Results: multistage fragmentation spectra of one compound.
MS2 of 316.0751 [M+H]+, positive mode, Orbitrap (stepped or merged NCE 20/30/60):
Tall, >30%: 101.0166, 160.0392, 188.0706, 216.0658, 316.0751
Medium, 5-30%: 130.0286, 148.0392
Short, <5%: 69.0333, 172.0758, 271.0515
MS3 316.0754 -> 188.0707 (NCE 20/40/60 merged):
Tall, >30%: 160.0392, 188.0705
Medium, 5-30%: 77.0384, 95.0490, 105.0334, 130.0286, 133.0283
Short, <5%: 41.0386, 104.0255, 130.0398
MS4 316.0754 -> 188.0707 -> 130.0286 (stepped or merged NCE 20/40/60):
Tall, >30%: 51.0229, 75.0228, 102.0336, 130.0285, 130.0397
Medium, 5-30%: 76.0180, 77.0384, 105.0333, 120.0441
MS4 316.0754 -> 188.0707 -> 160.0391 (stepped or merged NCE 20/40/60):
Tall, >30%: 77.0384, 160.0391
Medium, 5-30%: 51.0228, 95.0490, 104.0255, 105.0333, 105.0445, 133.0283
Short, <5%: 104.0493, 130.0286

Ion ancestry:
C15H14N3O3S+ -(C4H4N2OS)-> C11H10NO2+ -(C3H6O)-> C8H4NO+
C15H14N3O3S+ -(C4H4N2OS)-> C11H10NO2+ -(C2H4)-> C9H6NO2+
Formula	C15H13N3O3S
Smiles	O=C(CCCN1C(=O)c2ccccc2C1=O)Nc1nccs1
